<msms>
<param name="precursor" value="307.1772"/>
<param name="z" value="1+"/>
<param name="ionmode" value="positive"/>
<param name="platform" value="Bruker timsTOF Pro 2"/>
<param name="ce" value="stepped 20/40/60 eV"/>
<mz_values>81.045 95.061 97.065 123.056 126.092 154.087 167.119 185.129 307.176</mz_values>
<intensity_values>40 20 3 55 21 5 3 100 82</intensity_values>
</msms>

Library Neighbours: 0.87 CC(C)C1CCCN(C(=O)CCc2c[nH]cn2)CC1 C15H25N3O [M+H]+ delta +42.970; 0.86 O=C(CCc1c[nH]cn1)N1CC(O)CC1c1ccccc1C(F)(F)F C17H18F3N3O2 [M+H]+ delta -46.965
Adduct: [M+H]+
Formula: C15H22N4O3
Groups: amide, pyrrolidine, imidazole
Smiles: C(CC(=O)N1CC2COCCC2(C(=O)NC)C1)c1c[nH]cn1
